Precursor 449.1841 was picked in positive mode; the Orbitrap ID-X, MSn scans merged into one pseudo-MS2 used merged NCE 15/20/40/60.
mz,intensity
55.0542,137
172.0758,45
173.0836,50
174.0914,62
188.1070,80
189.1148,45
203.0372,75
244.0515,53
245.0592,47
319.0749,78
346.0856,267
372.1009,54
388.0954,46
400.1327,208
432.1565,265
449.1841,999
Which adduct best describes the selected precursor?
[M+H]+
Which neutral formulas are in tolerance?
C22H21FN8O2 (-0.7 ppm), C17H32F3N2O4PS (-1.0 ppm), C24H25ClN6O (-2.3 ppm), C20H26FN6O3P (-4.4 ppm); 103 CHNOPSFCl formulas within 5 ppm
So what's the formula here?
C24H25ClN6O
What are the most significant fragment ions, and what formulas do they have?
432.1565 C24H23ClN5O+; 400.1327 C23H19ClN5+; 346.0856 C19H13ClN5+
Which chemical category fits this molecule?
Phenylpiperidines
Candidate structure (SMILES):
COc1cc(N2CCC(N)CC2)ccc1Nc1ncc(Cl)c(-c2c[nH]c3ccccc23)n1
